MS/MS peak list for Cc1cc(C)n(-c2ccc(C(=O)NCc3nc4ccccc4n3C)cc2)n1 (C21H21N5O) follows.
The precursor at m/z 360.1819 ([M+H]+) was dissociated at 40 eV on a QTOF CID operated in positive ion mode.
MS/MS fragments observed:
Dominant, > 30 %: 199.0871
Intermediate, 5–30 %: 145.0767,171.0920
Minor, ≤ 5 %: 130.0656
